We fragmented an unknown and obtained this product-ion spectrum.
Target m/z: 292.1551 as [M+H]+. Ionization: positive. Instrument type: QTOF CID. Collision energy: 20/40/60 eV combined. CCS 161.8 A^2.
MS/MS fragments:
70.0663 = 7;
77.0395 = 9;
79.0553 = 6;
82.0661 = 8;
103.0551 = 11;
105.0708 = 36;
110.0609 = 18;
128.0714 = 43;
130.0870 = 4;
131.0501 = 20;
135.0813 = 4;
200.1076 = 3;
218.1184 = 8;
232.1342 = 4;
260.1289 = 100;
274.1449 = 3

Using [M+H]+, the arithmetic 292.1551 - 1.0073 gives 291.1478 Da for M.
Tolerance 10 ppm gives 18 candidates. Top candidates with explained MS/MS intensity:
C9H21N7O2S +0.3 ppm, 89%
C16H21NO4 +2.6 ppm, 100%
C10H22N5O3P +6.2 ppm, 89%
C9H18FN7O3 +7.9 ppm, 89%
Best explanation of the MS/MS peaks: C16H21NO4 (+2.6 ppm, RDBE 7).
Annotated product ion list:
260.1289 C15H18NO3+, loss of methanol (CH4O)
131.0501 C9H7O+, loss of C7H15NO3
128.0714 C6H10NO2+, loss of C10H12O2
110.0609 C6H8NO+, loss of C10H14O3
105.0708 C8H9+, loss of C8H13NO4
This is 2-(1-{2-[3-(methoxymethyl)phenyl]acetyl}pyrrolidin-2-yl)acetic acid (C16H21NO4): COCc1cccc(CC(=O)N2CCCC2CC(=O)O)c1
